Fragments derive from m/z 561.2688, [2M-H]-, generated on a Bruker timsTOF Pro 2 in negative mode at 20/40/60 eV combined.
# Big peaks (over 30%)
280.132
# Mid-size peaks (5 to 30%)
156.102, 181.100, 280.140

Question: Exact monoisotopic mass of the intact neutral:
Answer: 281.1376
Question: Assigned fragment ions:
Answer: 280.132 C13H18N3O4-; 156.102 C8H14NO2-
Question: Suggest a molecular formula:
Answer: C13H19N3O4
Question: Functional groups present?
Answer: carboxylic acid; amide; methoxy; pyrazole
Question: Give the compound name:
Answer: 2-[3-(1-methoxycyclohexaneamido)-1H-pyrazol-1-yl]acetic acid
Question: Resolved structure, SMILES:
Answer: COC1(C(=O)Nc2ccn(CC(=O)O)n2)CCCCC1
